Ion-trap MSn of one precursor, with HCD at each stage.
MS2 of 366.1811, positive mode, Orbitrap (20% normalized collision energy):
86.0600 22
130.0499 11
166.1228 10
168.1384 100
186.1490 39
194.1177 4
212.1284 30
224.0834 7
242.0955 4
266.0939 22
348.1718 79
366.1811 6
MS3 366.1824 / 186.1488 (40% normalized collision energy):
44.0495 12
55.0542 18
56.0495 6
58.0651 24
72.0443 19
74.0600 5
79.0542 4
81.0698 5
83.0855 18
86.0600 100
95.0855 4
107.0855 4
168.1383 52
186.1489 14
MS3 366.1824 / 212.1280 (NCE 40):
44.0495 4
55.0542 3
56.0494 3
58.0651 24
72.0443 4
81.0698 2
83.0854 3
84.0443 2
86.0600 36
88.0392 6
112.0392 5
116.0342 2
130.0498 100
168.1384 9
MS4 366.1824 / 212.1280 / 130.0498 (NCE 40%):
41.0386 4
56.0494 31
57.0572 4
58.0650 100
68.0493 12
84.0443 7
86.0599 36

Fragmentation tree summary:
C18H25FN3O4+, minus C8H5FN2O2 gives C10H20NO2+
C18H25FN3O4+, minus C7H7FN2O gives C11H18NO3+
Which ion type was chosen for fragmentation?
[M+H]+
Proposed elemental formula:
C18H24FN3O4
Report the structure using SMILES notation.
Fc1ccc(NC(=O)N2CCOCC2C2CCCCC2O)cc1C(N)=O
